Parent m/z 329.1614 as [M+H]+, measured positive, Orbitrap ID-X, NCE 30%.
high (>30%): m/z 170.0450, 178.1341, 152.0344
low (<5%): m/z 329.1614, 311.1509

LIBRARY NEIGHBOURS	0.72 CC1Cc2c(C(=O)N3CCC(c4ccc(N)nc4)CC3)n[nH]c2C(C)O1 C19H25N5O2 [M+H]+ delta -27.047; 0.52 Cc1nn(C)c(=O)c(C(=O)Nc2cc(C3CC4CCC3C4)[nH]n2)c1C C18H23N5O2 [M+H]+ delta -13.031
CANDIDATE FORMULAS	C10H20N10OS (-0.3 ppm), C9H22ClFN8O2 (+0.9 ppm), C11H26Cl2N6O (-1.2 ppm), C17H20N4O3 (+1.8 ppm); 21 CHNOPSFCl formulas within 5 ppm
FORMULA	C17H20N4O3
GROUPS	amide, methoxy, pyridine, pyrazole
SMILES	COc1cc[nH]c(=O)c1C(=O)Nc1cc(C2CC3CCC2C3)[nH]n1
